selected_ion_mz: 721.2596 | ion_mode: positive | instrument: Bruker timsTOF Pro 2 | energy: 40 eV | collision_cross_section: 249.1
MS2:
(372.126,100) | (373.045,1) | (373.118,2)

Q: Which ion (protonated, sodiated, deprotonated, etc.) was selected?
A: [2M+Na]+
Q: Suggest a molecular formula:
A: C16H17F2N5O2
